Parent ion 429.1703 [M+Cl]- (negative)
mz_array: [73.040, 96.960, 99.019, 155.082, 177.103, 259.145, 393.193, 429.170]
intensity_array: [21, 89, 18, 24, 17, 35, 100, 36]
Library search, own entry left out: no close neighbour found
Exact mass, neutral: 394.2005
Candidate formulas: C14H28ClFN8O2 (+0.3 ppm), C22H26N4O3 (+1.0 ppm), C19H30ClF3N2O (+2.6 ppm), C17H27ClN8O (+3.2 ppm); 39 CHNOPSFCl formulas within 5 ppm
What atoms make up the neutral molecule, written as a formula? C22H26N4O3
Q: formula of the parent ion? C22H26ClN4O3-
Exercise: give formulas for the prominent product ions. 393.193 C22H25N4O3-, 259.145 C15H19N2O2-, 155.082 C7H11N2O2-
What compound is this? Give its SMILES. O=C(CNC(=O)C1CCCN(C(=O)c2ccncc2)C1)NCCc1ccccc1
Instrument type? Orbitrap ID-X
CE: merged NCE 20/30/60
